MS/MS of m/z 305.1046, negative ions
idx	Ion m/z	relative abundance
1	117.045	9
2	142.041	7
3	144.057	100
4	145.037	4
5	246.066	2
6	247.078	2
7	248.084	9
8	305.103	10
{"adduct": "[M-H]-", "candidate_formulas": "C9H16ClFN8O (-0.3 ppm), C17H14N4O2 (+0.7 ppm), C11H19ClF4N2O (-1.1 ppm), C9H18N6O4S (+2.8 ppm), C10H11FN10O (+5.7 ppm); 46 CHNOPSFCl formulas within 10 ppm", "formula": "C17H14N4O2", "smiles": "CNC(=O)c1cccc(C(=O)Nc2cnc3ccccc3n2)c1", "instrument": "Bruker timsTOF Pro 2", "collision_energy": "40 eV", "ccs": "184.2"}
